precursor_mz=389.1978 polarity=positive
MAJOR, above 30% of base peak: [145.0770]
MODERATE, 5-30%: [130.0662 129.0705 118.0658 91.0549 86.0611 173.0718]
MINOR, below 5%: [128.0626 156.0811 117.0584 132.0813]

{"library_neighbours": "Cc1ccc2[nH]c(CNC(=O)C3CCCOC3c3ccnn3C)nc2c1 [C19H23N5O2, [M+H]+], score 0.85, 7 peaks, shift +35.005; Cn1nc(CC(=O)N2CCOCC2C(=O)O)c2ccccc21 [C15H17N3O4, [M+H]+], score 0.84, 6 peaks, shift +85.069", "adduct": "[M+H]+", "formula": "C23H24N4O2", "fragments": "145.0770 C9H9N2+, 130.0662 C9H8N+, 129.0705 C10H9+", "diagnostic_ions": "130.0662 = indolylmethyl (quinolinium)", "smiles": "Cn1nc(CC(=O)N2CCOCC2Cc2c[nH]c3ccccc23)c2ccccc21", "name": "1-{3-[(1H-indol-3-yl)methyl]morpholin-4-yl}-2-(1-methyl-1H-indazol-3-yl)ethan-1-one", "instrument": "Bruker timsTOF Pro 2", "collision_energy": "60 eV", "ccs": "186.0"}
